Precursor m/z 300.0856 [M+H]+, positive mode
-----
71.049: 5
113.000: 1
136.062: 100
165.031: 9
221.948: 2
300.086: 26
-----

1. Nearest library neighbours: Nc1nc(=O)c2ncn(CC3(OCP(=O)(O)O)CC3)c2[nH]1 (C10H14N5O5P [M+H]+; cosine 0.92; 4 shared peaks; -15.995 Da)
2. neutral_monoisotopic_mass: 299.0783
3. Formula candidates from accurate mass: C10H14N5O4P (-0.1 ppm), C7H12F3N7OS (+2.4 ppm), C9H18FN3O3S2 (+3.2 ppm); 21 CHNOPSFCl formulas within 5 ppm
4. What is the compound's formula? C10H14N5O4P
5. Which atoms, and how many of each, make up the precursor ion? C10H15N5O4P+
6. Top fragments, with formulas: 165.031 C5H10O4P+, 136.062 C5H6N5+, 71.049 C4H7O+
7. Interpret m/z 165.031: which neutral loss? C5H5N5
8. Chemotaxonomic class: Purines and purine derivatives
9. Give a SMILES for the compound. Nc1ncc2ncn(CC3(OCP(=O)(O)O)CC3)c2n1
10. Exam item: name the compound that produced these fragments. Besifovir
11. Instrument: Orbitrap ID-X
12. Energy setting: NCE 20%
